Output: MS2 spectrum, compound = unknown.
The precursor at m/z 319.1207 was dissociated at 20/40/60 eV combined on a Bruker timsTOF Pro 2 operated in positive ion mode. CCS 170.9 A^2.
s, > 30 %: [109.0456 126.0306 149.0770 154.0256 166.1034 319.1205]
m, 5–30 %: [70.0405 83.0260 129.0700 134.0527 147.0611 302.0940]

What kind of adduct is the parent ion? [M+H]+. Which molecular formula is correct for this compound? C15H15FN4O3. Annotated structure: CC1c2cc(F)ccc2CCN1C(=O)c1[nH]c(=O)[nH]c(=O)c1N. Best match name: 5-amino-6-(7-fluoro-1-methyl-1,2,3,4-tetrahydroisoquinoline-2-carbonyl)-1,2,3,4-tetrahydropyrimidine-2,4-dione.
